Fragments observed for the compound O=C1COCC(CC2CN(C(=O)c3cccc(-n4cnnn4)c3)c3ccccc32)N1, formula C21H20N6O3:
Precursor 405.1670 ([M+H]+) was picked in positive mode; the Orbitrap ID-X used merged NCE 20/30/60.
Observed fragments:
n|Mass|height
1|145.040|100
2|135.055|25
3|90.033|23
4|117.044|17
5|108.044|3
